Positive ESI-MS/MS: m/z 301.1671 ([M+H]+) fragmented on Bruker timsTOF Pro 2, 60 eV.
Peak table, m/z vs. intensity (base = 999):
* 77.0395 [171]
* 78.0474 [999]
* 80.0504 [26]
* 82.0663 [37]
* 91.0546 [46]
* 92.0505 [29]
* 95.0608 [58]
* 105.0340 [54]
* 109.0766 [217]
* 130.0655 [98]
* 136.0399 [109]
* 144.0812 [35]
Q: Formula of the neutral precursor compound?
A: C16H20N4O2
Q: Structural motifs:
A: tertiary amine; nitro; benzene ring; piperidine; pyrazole
Q: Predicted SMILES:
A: Cn1nccc1C1CCN(Cc2ccccc2[N+](=O)[O-])CC1
